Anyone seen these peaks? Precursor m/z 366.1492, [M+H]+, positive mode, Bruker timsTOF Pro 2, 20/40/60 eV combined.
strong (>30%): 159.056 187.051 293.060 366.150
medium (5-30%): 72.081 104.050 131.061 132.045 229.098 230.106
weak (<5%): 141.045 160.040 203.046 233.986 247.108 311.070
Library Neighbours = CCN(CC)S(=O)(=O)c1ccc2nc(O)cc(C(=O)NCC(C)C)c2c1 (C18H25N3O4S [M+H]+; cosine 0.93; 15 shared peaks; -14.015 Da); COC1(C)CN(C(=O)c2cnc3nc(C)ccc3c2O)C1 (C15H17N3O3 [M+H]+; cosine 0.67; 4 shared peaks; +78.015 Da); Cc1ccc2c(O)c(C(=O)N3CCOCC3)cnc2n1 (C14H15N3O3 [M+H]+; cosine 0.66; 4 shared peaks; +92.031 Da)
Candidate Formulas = C19H25Cl2N3 (-1.7 ppm), C13H22F2N5O3P (-2.5 ppm), C17H23N3O4S (+2.7 ppm); 80 CHNOPSFCl formulas within 10 ppm
Formula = C17H23N3O4S
Smiles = CCN(CC)S(=O)(=O)c1ccc2nc(O)cc(C(=O)NC(C)C)c2c1
